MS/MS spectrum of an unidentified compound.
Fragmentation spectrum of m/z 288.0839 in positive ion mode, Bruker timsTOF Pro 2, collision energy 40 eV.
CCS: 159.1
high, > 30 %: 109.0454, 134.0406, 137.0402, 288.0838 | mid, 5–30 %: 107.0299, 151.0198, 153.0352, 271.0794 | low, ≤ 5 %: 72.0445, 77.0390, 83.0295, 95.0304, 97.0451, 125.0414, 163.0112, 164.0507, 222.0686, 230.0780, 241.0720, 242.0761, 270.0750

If [M+H-H2O]+ is correct, the neutral compound is 288.0839 + 17.0033 = 305.0872 Da.
Mass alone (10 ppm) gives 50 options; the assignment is C16H13F2NO3, error +2.7 ppm, RDBE 10.
Top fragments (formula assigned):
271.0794 C16H11F2NO+, loss of HO
242.0761 C15H10F2N+, loss of CH2O2
153.0352 C8H6FO2+, loss of C8H6FN
151.0198 C8H4FO2+, loss of C8H8FN
137.0402 C8H6FO+, loss of C8H6FNO
134.0406 C8H5FN+, loss of C8H7FO2
109.0454 C7H6F+, loss of C9H6FNO2; fluorobenzyl
Assign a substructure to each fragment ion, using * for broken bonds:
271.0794 *Cc1cc(F)cc(C*)c1OCc1ccc(F)cc1C#N
153.0352 *c1c(CO)cc(F)cc1CO
134.0406 *Cc1ccc(F)cc1C#N
109.0454 *Cc1ccc(F)cc1*
ID: N#Cc1cc(F)ccc1COc1c(CO)cc(F)cc1CO  FORMULA: C16H13F2NO3
